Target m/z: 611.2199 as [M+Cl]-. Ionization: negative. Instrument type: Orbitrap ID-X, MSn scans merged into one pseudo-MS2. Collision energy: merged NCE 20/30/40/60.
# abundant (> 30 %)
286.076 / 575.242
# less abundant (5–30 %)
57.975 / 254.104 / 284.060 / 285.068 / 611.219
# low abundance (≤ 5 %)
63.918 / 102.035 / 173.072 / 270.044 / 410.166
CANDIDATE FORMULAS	C22H40N8O6S2 (-1.3 ppm), C30H36N6O4S (-2.4 ppm), C26H42Cl2N4O6 (+4.1 ppm); 249 CHNOPSFCl formulas within 5 ppm
FORMULA	C30H36N6O4S
FRAGMENTS	575.242 C30H35N6O4S-, 254.104 C13H12N5O-
NEUTRAL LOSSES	ClH (hydrogen chloride) to 575.242
SMILES	CCOC(=O)c1cccc(NC(=O)CCCCCCCSc2nnc(Cc3nn(C)c(=O)c4ccccc34)n2C)c1
NAME	IL-15-IN-1
